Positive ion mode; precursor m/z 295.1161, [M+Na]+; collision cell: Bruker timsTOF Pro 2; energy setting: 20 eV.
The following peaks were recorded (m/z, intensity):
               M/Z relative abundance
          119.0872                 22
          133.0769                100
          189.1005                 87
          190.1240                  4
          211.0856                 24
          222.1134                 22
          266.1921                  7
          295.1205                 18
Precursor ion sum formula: C14H16N4NaO2+
What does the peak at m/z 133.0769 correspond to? C8H9N2+
So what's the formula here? C14H16N4O2
functional_groups: lactam, aniline nitrogen, benzene ring
Exam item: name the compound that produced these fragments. 3-methyl-5-[(5-methyl-1,2,4-oxadiazol-3-yl)methyl]-2,3,4,5-tetrahydro-1H-1,5-benzodiazepin-2-one
Structure, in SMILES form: n1c(CN2CC(C)C(=O)Nc3ccccc32)noc1C
